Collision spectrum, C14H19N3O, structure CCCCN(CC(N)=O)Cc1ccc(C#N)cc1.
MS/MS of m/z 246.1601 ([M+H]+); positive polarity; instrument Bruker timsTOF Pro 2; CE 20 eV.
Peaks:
{"ms2": {"116.0497": 40,"129.1027": 4,"145.0765": 4,"159.0923": 25,"201.1393": 100,"246.1607": 22}}
